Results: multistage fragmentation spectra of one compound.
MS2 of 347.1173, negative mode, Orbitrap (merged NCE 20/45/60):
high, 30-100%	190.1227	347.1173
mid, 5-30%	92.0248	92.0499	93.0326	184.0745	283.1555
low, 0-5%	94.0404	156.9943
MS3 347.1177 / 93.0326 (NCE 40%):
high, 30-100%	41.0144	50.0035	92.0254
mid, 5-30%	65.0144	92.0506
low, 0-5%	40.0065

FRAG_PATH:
C16H19N4O3S-, minus C12H16NO3S gives C4H3N3-
Q: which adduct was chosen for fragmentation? [M-H]-
Formula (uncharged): C16H20N4O3S
What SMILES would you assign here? CCC(C)(C)C(=O)Nc1ccc(S(=O)(=O)Nc2ncccn2)cc1
